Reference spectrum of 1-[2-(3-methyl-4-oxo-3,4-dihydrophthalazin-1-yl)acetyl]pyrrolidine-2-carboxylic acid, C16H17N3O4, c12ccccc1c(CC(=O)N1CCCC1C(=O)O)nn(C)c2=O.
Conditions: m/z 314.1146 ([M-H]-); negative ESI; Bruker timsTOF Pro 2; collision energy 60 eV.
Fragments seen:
M/Z | abundance
184.028 | 0.17
156.033 | 0.04
128.026 | 0.13
114.055 | 1.00
100.031 | 0.03
CCS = 176.8
